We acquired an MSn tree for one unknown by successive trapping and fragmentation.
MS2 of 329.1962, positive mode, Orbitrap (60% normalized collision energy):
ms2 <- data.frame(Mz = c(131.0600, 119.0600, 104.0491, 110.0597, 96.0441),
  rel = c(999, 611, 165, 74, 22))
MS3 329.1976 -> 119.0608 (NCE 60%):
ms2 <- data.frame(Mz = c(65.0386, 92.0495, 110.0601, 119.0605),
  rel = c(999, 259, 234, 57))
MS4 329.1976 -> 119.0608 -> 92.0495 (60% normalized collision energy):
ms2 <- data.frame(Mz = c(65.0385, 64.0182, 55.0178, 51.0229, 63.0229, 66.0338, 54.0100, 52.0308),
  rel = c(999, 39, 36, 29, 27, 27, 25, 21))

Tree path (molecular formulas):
C18H25N4O2+ -(C11H18N2O2)-> C7H7N2+ -(CHN)-> C6H6N+
ADDUCT: [M+H]+
FORMULA: C18H24N4O2
SMILES: O=C(NCc1cnn2ccccc12)NC1CCOC2(CCCC2)C1
